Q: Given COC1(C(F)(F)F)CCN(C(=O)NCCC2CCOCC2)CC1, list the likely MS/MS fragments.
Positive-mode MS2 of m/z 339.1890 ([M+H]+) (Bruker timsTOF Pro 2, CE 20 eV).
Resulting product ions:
| m/z | Relative intensity | annotation |
| ---: | ---: | ---: |
| 113.097 | 3 | C7H13O+ |
| 152.069 | 5 | C6H9F3N+ |
| 156.103 | 8 | C8H14NO2+ |
| 166.085 | 3 | C9H12NO2+ |
| 184.095 | 100 | C7H13F3NO+ |
| 185.071 | 3 |  |
| 210.074 | 69 | C8H11F3NO2+ |
| 339.189 | 91 | C15H26F3N2O3+ |
